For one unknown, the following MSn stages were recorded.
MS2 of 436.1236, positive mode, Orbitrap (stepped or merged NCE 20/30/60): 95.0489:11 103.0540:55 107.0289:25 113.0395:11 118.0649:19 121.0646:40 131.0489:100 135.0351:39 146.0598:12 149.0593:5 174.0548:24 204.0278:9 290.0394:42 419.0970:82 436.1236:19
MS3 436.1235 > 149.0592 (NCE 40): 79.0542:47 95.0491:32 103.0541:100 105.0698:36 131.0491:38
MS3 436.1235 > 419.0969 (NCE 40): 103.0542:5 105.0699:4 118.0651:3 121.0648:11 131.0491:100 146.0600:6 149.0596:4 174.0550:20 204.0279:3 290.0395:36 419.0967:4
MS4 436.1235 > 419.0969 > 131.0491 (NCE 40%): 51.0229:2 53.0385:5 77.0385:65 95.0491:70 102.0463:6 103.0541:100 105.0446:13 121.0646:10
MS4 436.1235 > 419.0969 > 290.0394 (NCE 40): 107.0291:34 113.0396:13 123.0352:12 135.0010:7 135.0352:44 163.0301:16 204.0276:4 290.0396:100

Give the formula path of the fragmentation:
C22H19FN5O2S+ -(H3N)-> C22H16FN4O2S+ -(C13H9FN4OS)-> C9H7O+
adduct: [M+H]+
formula: C22H18FN5O2S
smiles: NC(=O)c1cccc(CCNC(=O)c2nc(-c3cccs3)n(-c3cccc(F)c3)n2)c1
